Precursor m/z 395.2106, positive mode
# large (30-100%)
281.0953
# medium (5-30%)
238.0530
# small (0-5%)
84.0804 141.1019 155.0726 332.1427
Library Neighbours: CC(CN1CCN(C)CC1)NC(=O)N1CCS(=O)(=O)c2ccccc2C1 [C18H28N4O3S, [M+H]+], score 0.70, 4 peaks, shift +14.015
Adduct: [M+H]+
Formula: C19H30N4O3S
Fragments: 281.0953 C13H17N2O3S+, 238.0530 C11H12NO3S+, 84.0804 C5H10N+
Diagnostic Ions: 84.0804 = tetrahydropyridinium (piperidine type)
Groups: amide, secondary amine, aniline nitrogen, sulfonamide, benzene ring, piperidine, pyrrolidine
Smiles: C1CCN(c2ccc(S(=O)(=O)N(C)C)cc2C(=O)N2CCCC(NC)C2)C1
Instrument: Orbitrap ID-X
Collision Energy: NCE 30
